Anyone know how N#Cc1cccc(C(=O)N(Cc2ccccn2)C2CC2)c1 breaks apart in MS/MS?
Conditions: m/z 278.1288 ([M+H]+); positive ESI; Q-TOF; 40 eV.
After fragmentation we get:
strong (>30%): 102.034 [C7H4N+] 130.029 [C8H4NO+]
medium (5-30%): 92.050 [C6H6N+]
weak (<5%): 75.023 [C6H3+] 93.058 [C6H7N+]
CCS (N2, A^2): 168.1
